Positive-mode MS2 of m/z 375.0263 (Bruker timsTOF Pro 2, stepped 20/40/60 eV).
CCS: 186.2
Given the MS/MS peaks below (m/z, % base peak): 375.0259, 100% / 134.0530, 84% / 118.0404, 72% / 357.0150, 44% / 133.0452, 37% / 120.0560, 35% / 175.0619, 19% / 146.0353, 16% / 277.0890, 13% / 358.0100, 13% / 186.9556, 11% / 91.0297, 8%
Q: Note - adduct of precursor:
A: [M+H]+
Q: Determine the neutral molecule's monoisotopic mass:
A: 374.0179
Q: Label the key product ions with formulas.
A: 357.0150 C16H11BrFN4+; 277.0890 C16H10FN4+; 175.0619 C8H7N4O+; 146.0353 C7H4N3O+; 134.0530 C9H7F+; 133.0452 C9H6F+; 120.0560 C6H6N3+; 118.0404 C6H4N3+
Q: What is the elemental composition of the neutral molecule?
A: C16H12BrFN4O
Q: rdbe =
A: 12
Q: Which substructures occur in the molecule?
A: amide; benzene ring; imidazole; aryl fluoride; aryl bromide
Q: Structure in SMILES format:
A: O=C(NC1CC1c1ccc(Br)c(F)c1)c1nccn2ccnc12
